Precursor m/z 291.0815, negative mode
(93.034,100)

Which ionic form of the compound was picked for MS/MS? [M-H]-
Possible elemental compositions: C14H16N2O3S (+2.1 ppm), C11H15ClF2N4O (-5.0 ppm), C9H16F4N2O2S (+6.6 ppm), C14H16F4S (-7.2 ppm), C7H16F3N4O3P (-8.3 ppm); 46 CHNOPSFCl formulas within 10 ppm
Which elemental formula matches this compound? C14H16N2O3S
Parent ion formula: C14H15N2O3S-
What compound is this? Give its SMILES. CC(CNS(=O)(=O)c1cccnc1)Oc1ccccc1
Instrument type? Bruker timsTOF Pro 2
CE: 60 eV
